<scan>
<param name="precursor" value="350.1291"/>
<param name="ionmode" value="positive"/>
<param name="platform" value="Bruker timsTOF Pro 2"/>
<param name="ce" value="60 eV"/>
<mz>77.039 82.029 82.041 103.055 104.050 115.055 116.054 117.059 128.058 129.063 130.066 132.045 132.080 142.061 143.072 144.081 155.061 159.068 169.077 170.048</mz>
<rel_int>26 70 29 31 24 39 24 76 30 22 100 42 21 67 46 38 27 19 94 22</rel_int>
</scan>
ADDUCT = [M+H]+
FORMULA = C15H19N5O3S
NAME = N,N-dimethyl-1-(1-methyl-1H-1,2,3-triazole-5-carbonyl)-1,2,3,4-tetrahydroquinoline-6-sulfonamide
SMILES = CN(C)S(=O)(=O)c1ccc2c(c1)CCCN2C(=O)c1cnnn1C
